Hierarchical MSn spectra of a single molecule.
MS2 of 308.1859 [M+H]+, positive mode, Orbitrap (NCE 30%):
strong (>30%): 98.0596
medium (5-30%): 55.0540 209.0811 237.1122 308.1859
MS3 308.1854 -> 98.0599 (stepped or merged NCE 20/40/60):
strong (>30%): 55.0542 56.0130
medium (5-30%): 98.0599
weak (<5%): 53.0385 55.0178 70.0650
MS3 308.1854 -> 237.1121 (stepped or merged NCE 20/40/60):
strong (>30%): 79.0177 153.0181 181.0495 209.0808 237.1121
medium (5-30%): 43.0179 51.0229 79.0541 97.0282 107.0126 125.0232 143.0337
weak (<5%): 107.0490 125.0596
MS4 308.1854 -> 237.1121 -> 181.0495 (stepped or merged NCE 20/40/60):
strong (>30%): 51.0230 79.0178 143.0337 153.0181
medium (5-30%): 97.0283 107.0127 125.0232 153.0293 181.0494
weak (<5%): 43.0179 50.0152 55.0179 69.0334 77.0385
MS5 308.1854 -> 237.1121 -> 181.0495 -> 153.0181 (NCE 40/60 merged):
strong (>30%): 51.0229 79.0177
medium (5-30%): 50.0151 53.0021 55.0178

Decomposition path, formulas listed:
C17H26NO4+ -(C12H18O3)-> C5H8NO+
C17H26NO4+ -(C4H9N)-> C13H17O4+ -(C4H8)-> C9H9O4+ -(C2H4)-> C7H5O4+
What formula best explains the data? C17H25NO4
Canonical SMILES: CCOc1cc(C(=O)N2CCCC2)cc(OCC)c1OCC
